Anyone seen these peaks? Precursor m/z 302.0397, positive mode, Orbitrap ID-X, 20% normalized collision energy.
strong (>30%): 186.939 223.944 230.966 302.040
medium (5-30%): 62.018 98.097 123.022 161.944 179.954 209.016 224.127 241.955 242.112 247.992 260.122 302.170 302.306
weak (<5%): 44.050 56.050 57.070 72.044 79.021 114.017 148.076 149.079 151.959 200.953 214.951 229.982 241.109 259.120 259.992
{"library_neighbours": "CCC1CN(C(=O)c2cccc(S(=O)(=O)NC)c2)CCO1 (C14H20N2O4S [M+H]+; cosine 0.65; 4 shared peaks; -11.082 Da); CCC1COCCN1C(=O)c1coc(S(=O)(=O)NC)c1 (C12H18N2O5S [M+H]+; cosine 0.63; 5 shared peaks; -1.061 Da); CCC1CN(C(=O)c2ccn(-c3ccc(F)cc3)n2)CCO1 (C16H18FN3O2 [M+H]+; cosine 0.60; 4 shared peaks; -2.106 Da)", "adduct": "[M+H]+", "formula": "C12H16BrNO3"}
